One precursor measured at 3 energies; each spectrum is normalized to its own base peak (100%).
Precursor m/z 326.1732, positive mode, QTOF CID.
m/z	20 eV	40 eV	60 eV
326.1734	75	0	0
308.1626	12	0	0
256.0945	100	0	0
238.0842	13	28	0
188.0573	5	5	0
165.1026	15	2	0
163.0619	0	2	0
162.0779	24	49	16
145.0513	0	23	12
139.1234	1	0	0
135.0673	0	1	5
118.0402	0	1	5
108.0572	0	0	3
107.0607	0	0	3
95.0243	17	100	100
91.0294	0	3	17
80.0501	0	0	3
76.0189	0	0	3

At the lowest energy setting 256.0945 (C11H10N7O+) is the base peak; at the highest, 95.0243 (C4H3N2O+) is.
- The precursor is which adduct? [M+H]+
- Major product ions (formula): 308.1626 C16H18N7+, 256.0945 C11H10N7O+, 238.0842 C11H8N7+, 165.1026 C9H13N2O+, 162.0779 C7H8N5+, 145.0513 C7H5N4+, 95.0243 C4H3N2O+, 91.0294 C5H3N2+
- Formula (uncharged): C16H19N7O
- Putative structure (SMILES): O=C(Nc1ccc(-n2cncn2)cn1)c1ccnn1C(CC)CC
- Compound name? 1-(pentan-3-yl)-N-[5-(1H-1,2,4-triazol-1-yl)pyridin-2-yl]-1H-pyrazole-5-carboxamide
